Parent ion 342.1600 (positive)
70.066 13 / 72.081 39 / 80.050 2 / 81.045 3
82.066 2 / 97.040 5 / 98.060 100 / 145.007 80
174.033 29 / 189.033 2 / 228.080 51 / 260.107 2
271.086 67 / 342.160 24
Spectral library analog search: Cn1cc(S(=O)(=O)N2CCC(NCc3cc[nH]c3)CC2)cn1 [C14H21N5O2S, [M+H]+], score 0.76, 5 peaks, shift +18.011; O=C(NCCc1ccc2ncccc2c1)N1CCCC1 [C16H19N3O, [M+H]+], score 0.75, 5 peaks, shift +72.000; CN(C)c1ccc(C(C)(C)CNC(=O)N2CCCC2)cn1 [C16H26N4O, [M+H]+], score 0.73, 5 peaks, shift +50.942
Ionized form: [M+H]+
Composition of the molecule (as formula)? C14H23N5O3S
Main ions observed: 271.086 C10H15N4O3S+; 145.007 C4H5N2O2S+; 98.060 C5H8NO+
Neutral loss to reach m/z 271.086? C4H9N
Which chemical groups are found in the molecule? sulfonamide, urea, piperidine, pyrazole
Give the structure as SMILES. C=CCN(C)C(=O)NC1CCN(S(=O)(=O)c2cnn(C)c2)CC1
MS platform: Bruker timsTOF Pro 2
Which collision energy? stepped 20/40/60 eV
CCS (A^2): 178.6
